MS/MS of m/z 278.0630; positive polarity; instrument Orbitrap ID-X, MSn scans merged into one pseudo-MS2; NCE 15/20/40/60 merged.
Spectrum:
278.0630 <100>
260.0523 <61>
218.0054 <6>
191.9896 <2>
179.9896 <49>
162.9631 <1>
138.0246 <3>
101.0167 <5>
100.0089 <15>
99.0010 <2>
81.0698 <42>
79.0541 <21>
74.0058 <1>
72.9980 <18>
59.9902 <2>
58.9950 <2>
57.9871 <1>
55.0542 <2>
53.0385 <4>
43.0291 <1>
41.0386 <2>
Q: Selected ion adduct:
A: [M+H]+
Q: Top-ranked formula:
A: C9H15N3O3S2
Q: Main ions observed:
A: 260.0523 C9H14N3O2S2+, 179.9896 C3H6N3O2S2+, 100.0089 C3H4N2S+, 81.0698 C6H9+, 79.0541 C6H7+
Q: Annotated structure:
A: NS(=O)(=O)c1cnc(NC2CCCC(O)C2)s1
